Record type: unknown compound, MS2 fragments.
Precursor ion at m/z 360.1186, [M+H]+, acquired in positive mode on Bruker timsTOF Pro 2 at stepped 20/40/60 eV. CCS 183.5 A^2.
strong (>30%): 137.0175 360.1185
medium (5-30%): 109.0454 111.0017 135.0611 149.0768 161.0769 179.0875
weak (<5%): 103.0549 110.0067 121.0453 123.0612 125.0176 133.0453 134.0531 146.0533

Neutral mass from [M+H]+: 360.1186 - 1.0073 = 359.1113 Da.
93 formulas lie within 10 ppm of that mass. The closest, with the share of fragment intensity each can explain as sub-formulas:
C11H18FN9S2 +0.7 ppm, 100%
C18H18FN3O2S +2.6 ppm, 100%
C10H14FN9O5 +3.1 ppm, 100%
C14H18FN3O7 -4.3 ppm, 100%
Explained-intensity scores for C18H18FN3O2S and C11H18FN9S2 are indistinguishable; the molecular formula is C18H18FN3O2S (+2.6 ppm, RDBE 11).
So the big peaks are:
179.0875 C11H12FO+, loss of C7H7N3OS
161.0769 C11H10F+, loss of C7H9N3O2S
149.0768 C10H10F+, loss of C8H9N3O2S
135.0611 C9H8F+, loss of C9H11N3O2S
109.0454 C7H6F+, loss of C11H13N3O2S; fluorobenzyl
These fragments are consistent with 4-(3-fluorophenyl)-N-({imidazo[2,1-b][1,3]thiazol-6-yl}methyl)oxane-4-carboxamide, C18H18FN3O2S (O=C(NCc1cn2ccsc2n1)C1(c2cccc(F)c2)CCOCC1).
